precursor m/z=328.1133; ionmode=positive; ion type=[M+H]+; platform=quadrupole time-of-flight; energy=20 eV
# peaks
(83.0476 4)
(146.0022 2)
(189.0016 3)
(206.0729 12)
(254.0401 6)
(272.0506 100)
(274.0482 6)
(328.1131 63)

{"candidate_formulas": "C14H18FN3O3S (+2.2 ppm), C11H23Cl2N5S (+2.8 ppm), C12H20F3N3S2 (+2.9 ppm), C10H17N9S2 (+3.6 ppm); 56 CHNOPSFCl formulas within 10 ppm", "formula": "C14H18FN3O3S", "smiles": "COc1cc(S(=O)(=O)Nc2ccnn2CC(C)C)ccc1F"}
